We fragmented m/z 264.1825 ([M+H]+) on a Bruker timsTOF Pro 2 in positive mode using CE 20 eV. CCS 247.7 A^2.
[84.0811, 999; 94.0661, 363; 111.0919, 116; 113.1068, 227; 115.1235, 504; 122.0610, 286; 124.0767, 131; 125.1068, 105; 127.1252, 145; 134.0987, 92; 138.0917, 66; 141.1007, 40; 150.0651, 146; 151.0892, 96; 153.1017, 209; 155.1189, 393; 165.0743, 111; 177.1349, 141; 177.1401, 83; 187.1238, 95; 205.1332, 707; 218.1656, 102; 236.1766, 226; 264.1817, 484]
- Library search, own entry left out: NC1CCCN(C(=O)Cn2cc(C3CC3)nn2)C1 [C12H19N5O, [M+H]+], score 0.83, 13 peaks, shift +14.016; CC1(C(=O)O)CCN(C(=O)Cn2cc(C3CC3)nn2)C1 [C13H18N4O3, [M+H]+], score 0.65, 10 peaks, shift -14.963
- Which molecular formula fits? C13H21N5O
- The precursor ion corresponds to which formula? C13H22N5O+
- Determine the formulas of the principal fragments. 155.1189 C8H15N2O+; 122.0610 C7H8NO+; 115.1235 C6H15N2+; 94.0661 C6H8N+; 84.0811 C5H10N+
- Contained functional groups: amide; secondary amine; piperidine
- Annotated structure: CNC1CCCN(C(=O)Cn2cc(C3CC3)nn2)C1
